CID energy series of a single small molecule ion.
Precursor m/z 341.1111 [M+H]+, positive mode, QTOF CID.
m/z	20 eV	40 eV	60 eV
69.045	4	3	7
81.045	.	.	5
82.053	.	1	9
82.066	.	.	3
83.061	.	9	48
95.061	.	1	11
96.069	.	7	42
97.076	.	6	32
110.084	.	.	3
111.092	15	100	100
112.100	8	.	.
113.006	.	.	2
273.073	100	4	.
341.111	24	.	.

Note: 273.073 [C11H17N2O2S2+] is the top peak at low CE, replaced by 111.092 [C6H11N2+] once the energy is high.
FRAGMENTS: 273.073 C11H17N2O2S2+; 111.092 C6H11N2+; 97.076 C5H9N2+; 96.069 C5H8N2+; 95.061 C5H7N2+; 83.061 C4H7N2+
FORMULA: C14H20N4O2S2
SMILES: CCN1CCN(S(=O)(=O)c2ccc(C)s2)CC1c1ncc[nH]1
